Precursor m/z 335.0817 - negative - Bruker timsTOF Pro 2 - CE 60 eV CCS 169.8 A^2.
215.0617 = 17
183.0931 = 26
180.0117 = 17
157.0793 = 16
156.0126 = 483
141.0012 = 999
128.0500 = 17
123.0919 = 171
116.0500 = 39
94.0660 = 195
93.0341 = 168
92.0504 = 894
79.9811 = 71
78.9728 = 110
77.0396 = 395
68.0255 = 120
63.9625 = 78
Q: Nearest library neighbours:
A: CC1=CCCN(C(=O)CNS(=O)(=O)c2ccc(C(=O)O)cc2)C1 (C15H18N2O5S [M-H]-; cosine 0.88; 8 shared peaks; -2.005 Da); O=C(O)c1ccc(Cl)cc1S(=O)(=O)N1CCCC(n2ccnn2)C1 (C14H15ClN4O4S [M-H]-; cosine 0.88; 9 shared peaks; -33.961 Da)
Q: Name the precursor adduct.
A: [M-H]-
Q: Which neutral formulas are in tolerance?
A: C14H16N4O4S (-0.7 ppm), C12H23Cl2FO5 (-5.0 ppm), C9H13F5N4O4 (+9.8 ppm), C13H17FO9 (+9.9 ppm); 96 CHNOPSFCl formulas within 10 ppm
Q: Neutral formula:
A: C14H16N4O4S
Q: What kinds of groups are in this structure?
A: carboxylic acid, sulfonamide, benzene ring, piperidine
Q: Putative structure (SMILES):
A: O=C(O)c1ccccc1S(=O)(=O)N1CCCC(n2ccnn2)C1
